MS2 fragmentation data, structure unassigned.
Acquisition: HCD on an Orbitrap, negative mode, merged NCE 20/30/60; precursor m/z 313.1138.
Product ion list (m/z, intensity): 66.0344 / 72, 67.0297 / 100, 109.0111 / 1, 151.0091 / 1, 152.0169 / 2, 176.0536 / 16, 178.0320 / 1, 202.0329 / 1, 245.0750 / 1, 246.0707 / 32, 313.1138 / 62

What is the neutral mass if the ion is [M-H]-? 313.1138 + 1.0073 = 314.1211 Da.
Formula: C16H18N4OS, +3.0 ppm, RDBE 10 (one of 22 candidates at 5 ppm).
Going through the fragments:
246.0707 C12H12N3OS-, loss of C4H5N
176.0536 C10H10NS-, loss of C6H7N3O
67.0297 C3H3N2-, loss of C13H14N2OS
66.0344 C4H4N-, loss of C12H13N3OS
Substructures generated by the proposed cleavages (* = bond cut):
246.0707 *C(CC(=O)NCCn1cccn1)c1ccsc1
176.0536 *CC(c1ccsc1)n1cccc1
67.0297 *n1cccn1
66.0344 *n1cccc1
Correct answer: O=C(CC(c1ccsc1)n1cccc1)NCCn1cccn1 with formula C16H18N4OS
